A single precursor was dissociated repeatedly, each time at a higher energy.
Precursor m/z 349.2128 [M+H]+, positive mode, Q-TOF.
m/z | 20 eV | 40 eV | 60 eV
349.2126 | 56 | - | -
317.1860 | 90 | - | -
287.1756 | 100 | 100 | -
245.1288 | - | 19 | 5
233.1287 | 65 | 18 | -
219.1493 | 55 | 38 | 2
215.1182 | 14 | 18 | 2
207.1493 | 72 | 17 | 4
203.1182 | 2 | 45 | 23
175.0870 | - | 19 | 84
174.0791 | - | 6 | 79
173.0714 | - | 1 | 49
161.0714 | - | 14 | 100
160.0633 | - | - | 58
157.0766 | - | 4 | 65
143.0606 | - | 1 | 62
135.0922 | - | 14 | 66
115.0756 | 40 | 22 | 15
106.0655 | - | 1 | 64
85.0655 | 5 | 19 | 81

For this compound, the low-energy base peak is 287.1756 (C17H23N2O2+) and the high-energy base peak is 161.0714 (C9H9N2O+).
Question: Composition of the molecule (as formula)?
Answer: C19H28N2O4
Question: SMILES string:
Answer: N(C(=O)C(C)(C)C)c1ccc(C)c(NC(=O)C2(OC)CCOCC2)c1
Question: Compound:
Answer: N-[5-(2,2-dimethylpropanamido)-2-methylphenyl]-4-methoxyoxane-4-carboxamide
